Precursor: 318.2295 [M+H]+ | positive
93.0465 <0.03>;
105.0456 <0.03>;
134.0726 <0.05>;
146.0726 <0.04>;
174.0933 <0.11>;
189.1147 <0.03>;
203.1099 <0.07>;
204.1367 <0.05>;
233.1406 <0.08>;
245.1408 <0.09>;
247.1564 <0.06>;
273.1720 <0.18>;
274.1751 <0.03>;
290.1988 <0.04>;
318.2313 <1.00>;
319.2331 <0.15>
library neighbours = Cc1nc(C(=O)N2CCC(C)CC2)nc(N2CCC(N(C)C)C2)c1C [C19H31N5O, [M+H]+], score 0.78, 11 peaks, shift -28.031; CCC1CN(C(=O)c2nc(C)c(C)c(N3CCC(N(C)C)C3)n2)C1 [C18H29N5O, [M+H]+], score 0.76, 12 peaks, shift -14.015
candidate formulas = C17H27N5O (+2.1 ppm), C15H32N3O2P (-3.1 ppm), C17H35NS2 (+3.6 ppm); 8 CHNOPSFCl formulas within 10 ppm
formula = C17H27N5O
fragments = 273.1720 C15H21N4O+; 247.1564 C13H19N4O+; 245.1408 C13H17N4O+; 233.1406 C12H17N4O+; 134.0726 C7H8N3+
neutral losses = C2H7N (dimethylamine or ethylamine) to 273.1720
smiles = CC1CN(C(=O)c2nc(C)c(C)c(N3CCC(N(C)C)C3)n2)C1
instrument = Bruker timsTOF Pro 2
collision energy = stepped 20/40/60 eV
ccs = 178.0
